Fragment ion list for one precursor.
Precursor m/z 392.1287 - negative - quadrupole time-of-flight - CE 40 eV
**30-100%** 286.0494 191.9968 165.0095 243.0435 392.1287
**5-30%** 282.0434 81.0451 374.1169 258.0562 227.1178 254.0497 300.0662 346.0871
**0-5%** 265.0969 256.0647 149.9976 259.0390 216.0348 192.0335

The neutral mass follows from [M-H]- as 392.1287 + 1.0073 = 393.1360 Da.
Mass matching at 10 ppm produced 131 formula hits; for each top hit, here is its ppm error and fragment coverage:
C18H23N3O5S +0.3 ppm, 98%
C21H20ClN5O +0.9 ppm, 100%
C20H20N5O2P +1.3 ppm, 100%
C17H21FN5O3P -1.6 ppm, 100%
C18H21ClFN5O2 -2.0 ppm, 93%
Tie-break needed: C21H20ClN5O = C20H20N5O2P on fragment coverage. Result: C21H20ClN5O (+0.9 ppm, RDBE 14).
Given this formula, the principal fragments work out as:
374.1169 C21H17ClN5-, loss of water (H2O)
286.0494 C13H9ClN5O-, loss of C8H10
282.0434 C15H9ClN3O-, loss of C6H10N2
258.0562 C12H9ClN5-, loss of C9H10O
254.0497 C14H9ClN3-, loss of C7H10N2O
191.9968 C8H3ClN3O-, loss of C13H16N2
81.0451 C4H5N2-, loss of C17H14ClN3O
Rough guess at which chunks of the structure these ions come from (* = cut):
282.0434 *C(=O)Nc1nc2cccc(Cl)c2n1Cc1ccccc1
254.0497 *Nc1nc2cccc(Cl)c2n1Cc1ccccc1
191.9968 *C(=O)Nc1nc2cccc(Cl)c2n1*
81.0451 *c1cc(C)nn1*
Best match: Clc1cccc2nc(NC(=O)c3cc(C)nn3CC)n(Cc3ccccc3)c12 [C21H20ClN5O]
